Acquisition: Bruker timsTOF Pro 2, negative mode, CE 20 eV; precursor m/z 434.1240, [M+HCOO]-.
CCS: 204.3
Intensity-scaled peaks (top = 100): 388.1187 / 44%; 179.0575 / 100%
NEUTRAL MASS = 389.1255
PRECURSOR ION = C19H21ClN5O5-
NEUTRAL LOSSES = CH2O2 (formic acid from the adduct) to 388.1187
FORMULA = C18H20ClN5O3
RDBE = 11
GROUPS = amide, benzene ring, imidazole, pyrimidine, aryl chloride
SMILES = c12c(=O)n(C)c(=O)n(C)c1ncn2CCCC(=O)NCc1cccc(Cl)c1
